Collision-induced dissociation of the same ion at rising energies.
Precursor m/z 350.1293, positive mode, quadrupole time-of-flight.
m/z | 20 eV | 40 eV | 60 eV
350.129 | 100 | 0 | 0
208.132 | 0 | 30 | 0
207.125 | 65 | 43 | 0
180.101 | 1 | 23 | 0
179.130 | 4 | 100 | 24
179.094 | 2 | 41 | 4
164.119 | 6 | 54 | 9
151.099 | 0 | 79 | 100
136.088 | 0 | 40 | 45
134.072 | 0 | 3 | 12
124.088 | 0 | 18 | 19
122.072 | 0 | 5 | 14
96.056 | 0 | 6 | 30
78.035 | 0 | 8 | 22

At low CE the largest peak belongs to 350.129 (C15H20N5O3S+); by high CE, 151.099 (C7H11N4+) is largest.
- Ionization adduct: [M+H]+
- Can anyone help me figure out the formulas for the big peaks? 207.125 C10H15N4O+; 179.130 C9H15N4+; 179.094 C8H11N4O+; 164.119 C9H14N3+; 151.099 C7H11N4+; 136.088 C7H10N3+; 134.072 C7H8N3+; 124.088 C6H10N3+
- Give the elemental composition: C15H19N5O3S
- Structure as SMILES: CCn1nccc1N1CCCC(NS(=O)(=O)c2ccccn2)C1=O
